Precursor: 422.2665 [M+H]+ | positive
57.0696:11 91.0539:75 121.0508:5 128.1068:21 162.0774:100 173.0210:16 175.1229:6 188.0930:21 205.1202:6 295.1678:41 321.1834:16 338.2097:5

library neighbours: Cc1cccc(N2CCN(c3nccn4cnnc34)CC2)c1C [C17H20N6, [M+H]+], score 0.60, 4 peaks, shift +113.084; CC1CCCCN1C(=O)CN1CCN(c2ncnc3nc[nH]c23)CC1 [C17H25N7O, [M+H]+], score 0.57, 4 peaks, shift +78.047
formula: C23H31N7O
precursor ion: C23H32N7O+
diagnostic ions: 91.0539 = benzyl/tropylium; 57.0696 = butyl cation
rdbe: 12
groups: amide, tertiary amine, benzene ring, piperazine, pyrazole, pyrimidine
smiles: CC(C)CC(=O)NCCn1ncc2c(N3CCN(Cc4ccccc4)CC3)ncnc21
instrument: Orbitrap ID-X
collision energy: NCE 60
